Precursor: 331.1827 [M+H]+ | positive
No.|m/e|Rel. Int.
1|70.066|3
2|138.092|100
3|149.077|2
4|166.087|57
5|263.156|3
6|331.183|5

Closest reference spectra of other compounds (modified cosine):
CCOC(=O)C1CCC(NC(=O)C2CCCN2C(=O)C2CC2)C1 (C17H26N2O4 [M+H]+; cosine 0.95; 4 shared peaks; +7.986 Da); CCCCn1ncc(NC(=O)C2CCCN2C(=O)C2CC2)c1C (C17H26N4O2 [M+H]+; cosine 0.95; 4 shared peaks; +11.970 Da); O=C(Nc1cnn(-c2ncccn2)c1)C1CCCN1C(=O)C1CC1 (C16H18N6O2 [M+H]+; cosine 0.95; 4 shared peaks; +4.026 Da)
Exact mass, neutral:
330.1744
What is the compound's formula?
C19H23FN2O2
Identify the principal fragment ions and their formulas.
166.087 C9H12NO2+; 138.092 C8H12NO+; 70.066 C4H8N+
Peaks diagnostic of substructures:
70.066 = pyrrolinium (proline/pyrrolidine immonium)
Proposed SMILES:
O=C(C1CC1)N1CCCC1C(=O)NCC1(c2ccc(F)cc2)CC1
Instrument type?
Bruker timsTOF Pro 2
Collision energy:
20 eV
CCS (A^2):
176.5
